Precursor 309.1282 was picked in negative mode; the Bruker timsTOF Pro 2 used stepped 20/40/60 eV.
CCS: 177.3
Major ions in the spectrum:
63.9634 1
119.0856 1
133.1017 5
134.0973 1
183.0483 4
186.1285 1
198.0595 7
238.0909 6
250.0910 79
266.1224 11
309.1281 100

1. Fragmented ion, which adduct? [M-H]-
2. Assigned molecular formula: C15H22N2O3S
3. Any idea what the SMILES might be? C1CC(CC(N)=O)(NS(=O)(=O)c2ccc(C(C)C)cc2)C1
